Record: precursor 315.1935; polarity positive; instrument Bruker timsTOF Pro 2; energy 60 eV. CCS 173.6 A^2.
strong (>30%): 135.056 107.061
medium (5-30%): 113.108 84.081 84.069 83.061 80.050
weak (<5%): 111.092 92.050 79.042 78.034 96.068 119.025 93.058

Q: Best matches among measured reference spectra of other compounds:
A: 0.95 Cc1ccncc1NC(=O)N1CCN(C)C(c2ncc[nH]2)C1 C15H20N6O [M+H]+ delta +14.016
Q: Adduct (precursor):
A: [M+H]+
Q: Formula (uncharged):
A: C16H22N6O
Q: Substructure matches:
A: tertiary amine; urea; pyridine; piperazine; imidazole
Q: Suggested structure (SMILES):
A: c1nccc(C)c1NC(=O)N1CCN(CC)C(c2ncc[nH]2)C1
Q: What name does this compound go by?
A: 4-ethyl-3-(1H-imidazol-2-yl)-N-(4-methylpyridin-3-yl)piperazine-1-carboxamide
